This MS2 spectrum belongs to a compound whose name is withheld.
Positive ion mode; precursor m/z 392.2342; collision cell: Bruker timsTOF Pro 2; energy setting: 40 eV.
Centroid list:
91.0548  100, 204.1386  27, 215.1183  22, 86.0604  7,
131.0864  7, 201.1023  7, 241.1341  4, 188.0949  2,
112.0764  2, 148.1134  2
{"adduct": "[M+H]+", "neutral_mass": "391.2260", "precursor_ion": "C24H30N3O2+", "fragments": "241.1341 C15H17N2O+, 215.1183 C13H15N2O+, 204.1386 C13H18NO+, 201.1023 C12H13N2O+, 131.0864 C10H11+, 91.0548 C7H7+, 86.0604 C4H8NO+", "diagnostic_ions": "91.0548 = benzyl/tropylium", "formula": "C24H29N3O2", "rdbe": "12", "groups": "tertiary amine; aniline nitrogen; benzene ring; morpholine", "smiles": "Cc1coc(-c2cc(NC(C)C3CN(Cc4ccccc4)CCO3)ccc2C)n1", "name": "N-[1-(4-benzylmorpholin-2-yl)ethyl]-4-methyl-3-(4-methyl-1,3-oxazol-2-yl)aniline"}
